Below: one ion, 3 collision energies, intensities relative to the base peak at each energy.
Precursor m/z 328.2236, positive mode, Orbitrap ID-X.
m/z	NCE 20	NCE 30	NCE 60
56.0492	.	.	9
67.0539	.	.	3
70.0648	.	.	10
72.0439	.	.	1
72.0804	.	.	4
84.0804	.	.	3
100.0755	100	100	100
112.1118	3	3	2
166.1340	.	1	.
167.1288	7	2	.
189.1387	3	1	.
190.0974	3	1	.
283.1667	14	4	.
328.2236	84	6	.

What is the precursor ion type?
[M+H]+
Assign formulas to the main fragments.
283.1667 C14H23N2O4+; 100.0755 C5H10NO+
Which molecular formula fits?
C16H29N3O4
Propose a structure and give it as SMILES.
CC(C)CC(C(=O)O)N1CCN(C(=O)CN2CCOCC2)CC1
